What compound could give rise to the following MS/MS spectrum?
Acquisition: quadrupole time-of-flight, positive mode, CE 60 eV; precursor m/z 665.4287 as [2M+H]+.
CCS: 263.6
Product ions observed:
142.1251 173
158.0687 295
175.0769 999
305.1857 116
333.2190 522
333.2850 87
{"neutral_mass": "332.2100", "precursor_ion": "C38H57N4O6+", "fragments": "333.2190 C19H29N2O3+; 305.1857 C17H25N2O3+; 175.0769 C11H11O2+", "formula": "C19H28N2O3", "rdbe": "7", "groups": "amide, alcohol, tertiary amine, benzene ring, pyrrolidine", "smiles": "CC1C(N(C)CCO)CCN1C(=O)c1cccc(C2CCOC2)c1", "name": "2-{methyl[(2R,3R)-2-methyl-1-[3-(oxolan-3-yl)benzoyl]pyrrolidin-3-yl]amino}ethan-1-ol"}
